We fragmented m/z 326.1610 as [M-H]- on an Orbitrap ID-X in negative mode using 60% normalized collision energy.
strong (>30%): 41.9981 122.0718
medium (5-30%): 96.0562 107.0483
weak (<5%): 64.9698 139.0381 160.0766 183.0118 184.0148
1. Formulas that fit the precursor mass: C13H26FNO7 (-3.2 ppm), C17H21N5O2 (-3.8 ppm), C17H26FNO2S (+4.4 ppm); 16 CHNOPSFCl formulas within 5 ppm
2. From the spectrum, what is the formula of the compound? C17H21N5O2
3. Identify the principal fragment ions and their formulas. 122.0718 C6H8N3-; 107.0483 C5H5N3-; 96.0562 C4H6N3-; 41.9981 CNO-
4. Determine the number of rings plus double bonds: 10
5. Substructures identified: amide, benzene ring
6. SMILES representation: CCc1nc(C(C)NC(=O)c2ccc3c(c2)CCN3C(C)=O)n[nH]1
